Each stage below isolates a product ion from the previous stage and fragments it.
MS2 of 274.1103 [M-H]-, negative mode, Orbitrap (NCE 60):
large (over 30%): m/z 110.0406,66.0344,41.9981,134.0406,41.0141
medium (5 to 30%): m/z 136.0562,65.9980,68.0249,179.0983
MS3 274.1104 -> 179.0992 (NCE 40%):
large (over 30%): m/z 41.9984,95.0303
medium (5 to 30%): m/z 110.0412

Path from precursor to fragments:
C13H13FN5O- -(C3HN3O)-> C10H12FN2-
FORMULA	C13H14FN5O
SMILES	O=C(c1cn[nH]n1)N1CCN(c2ccc(F)cc2)CC1
